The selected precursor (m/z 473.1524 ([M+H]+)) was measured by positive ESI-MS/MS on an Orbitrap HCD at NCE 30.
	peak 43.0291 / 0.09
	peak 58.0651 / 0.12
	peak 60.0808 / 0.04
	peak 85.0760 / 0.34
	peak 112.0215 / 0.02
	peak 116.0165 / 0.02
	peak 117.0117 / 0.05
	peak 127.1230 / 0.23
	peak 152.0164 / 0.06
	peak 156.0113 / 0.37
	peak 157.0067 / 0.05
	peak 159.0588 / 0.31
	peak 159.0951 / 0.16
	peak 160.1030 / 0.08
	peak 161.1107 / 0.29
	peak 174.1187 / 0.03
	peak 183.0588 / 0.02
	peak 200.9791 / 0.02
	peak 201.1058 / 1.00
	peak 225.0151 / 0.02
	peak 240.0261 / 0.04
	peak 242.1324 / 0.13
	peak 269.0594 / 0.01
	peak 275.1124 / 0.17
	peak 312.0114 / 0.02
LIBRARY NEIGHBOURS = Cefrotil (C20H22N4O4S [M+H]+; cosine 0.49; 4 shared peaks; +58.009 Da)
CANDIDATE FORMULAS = C19H28N4O6S2 (+0.2 ppm), C18H26FN6O4PS (-1.4 ppm), C14H28F3N2O10P (+3.7 ppm); 185 CHNOPSFCl formulas within 5 ppm
FORMULA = C19H28N4O6S2
FRAGMENTS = 201.1058 C9H17N2OS+, 156.0113 C6H6NO2S+, 85.0760 C4H9N2+
CLASS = Beta lactams
SMILES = CC(=O)OCC1=C(C(=O)O)N2C(=O)C(NC(=O)CSC(=NC(C)C)NC(C)C)C2SC1
NAME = Cefathiamidine
